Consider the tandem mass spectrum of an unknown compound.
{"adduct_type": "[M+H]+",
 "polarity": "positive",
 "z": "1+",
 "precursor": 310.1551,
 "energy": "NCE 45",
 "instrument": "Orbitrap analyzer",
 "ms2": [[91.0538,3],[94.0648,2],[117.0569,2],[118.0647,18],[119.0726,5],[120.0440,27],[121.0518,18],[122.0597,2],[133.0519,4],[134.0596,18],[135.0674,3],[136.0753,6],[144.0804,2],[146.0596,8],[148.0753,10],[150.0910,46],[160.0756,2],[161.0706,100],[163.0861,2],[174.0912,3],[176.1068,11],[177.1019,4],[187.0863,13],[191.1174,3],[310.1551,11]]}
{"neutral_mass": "309.1477", "fragments": "161.0706 C9H9N2O+, 150.0910 C9H12NO+, 121.0518 C7H7NO+, 120.0440 C7H6NO+, 118.0647 C8H8N+", "formula": "C18H19N3O2", "groups": "methoxy; aniline nitrogen; benzene ring; piperazine", "smiles": "COc1ccccc1N1CCN(c2nc3ccccc3o2)CC1"}
